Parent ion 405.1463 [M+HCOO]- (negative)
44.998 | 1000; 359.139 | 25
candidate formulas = C17H23F3N2OS (-0.6 ppm), C16H26Cl2N4O (-0.7 ppm), C19H21FN2O4 (-1.2 ppm), C12H21FN8O2S (-3.1 ppm), C19H24ClF3O (+3.7 ppm); 44 CHNOPSFCl formulas within 5 ppm
formula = C19H21FN2O4
class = Quinoline carboxylic acids
name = nadifloxacin
smiles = CC1CCc2c(N3CCC(O)CC3)c(F)cc3c(=O)c(C(=O)O)cn1c23
instrument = Orbitrap ID-X
collision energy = NCE 15%
